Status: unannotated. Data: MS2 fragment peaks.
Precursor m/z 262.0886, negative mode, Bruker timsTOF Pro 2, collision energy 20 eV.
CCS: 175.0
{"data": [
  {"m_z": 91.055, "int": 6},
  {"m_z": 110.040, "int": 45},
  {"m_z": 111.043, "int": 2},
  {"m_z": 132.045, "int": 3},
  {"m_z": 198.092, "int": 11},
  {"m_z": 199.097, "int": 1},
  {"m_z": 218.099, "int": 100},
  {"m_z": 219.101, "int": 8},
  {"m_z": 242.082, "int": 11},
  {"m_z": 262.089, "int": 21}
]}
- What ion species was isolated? [M-H]-
- Neutral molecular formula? C14H14FNO3
- SMILES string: c1(NC(=O)CC2C=CCC2)cc(C(=O)O)ccc1F
- Identified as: 3-[2-(cyclopent-2-en-1-yl)acetamido]-4-fluorobenzoic acid
